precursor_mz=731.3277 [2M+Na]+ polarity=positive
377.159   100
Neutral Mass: 354.1692
Formula: C19H22N4O3
Fragments: 377.159 C19H22N4NaO3+
Instrument: Bruker timsTOF Pro 2
Collision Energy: stepped 20/40/60 eV
Ccs: 269.3
